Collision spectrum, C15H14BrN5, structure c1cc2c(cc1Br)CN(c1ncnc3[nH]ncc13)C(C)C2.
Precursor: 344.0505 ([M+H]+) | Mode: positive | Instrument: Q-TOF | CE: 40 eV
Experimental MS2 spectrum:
    115.0548 | 75
    129.0705 | 178
    130.0780 | 999
    135.0672 | 87
    136.0626 | 82
    162.0778 | 608
    193.9730 | 22
    208.9966 | 56
    288.0013 | 31
    315.0115 | 29
    344.0510 | 501
